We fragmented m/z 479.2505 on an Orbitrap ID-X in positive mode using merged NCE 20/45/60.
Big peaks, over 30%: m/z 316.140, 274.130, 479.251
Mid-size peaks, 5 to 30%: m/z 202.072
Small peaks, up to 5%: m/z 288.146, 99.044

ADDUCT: [M+H]+
FRAGMENTS: 316.140 C15H18N5O3+; 288.146 C14H18N5O2+; 274.130 C13H16N5O2+; 202.072 C9H8N5O+
FORMULA: C24H30N8O3
GROUPS: amide, aniline nitrogen, pyridine, piperidine, piperazine
SMILES: O1CCOC12CCN(c1ccc3nnc(CCC(=O)N4CCN(c5ccccn5)CC4)n3n1)CC2
